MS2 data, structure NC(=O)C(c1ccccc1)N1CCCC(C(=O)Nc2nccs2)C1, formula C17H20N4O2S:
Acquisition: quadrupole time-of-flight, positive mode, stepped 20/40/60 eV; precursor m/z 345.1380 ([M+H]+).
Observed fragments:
67.055 7 C5H7+, 79.055 7 C6H7+, 84.082 7 C5H10N+, 94.065 14 C6H8N+, 101.017 6 C3H5N2S+, 106.065 27 C7H8N+, 112.076 6 C6H10NO+, 113.017 6 C4H5N2S+, 200.107 78 C13H14NO+, 228.101 22 C14H14NO2+, 300.116 27 C16H18N3OS+, 345.138 100 C17H21N4O2S+
Ion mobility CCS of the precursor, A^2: 176.2
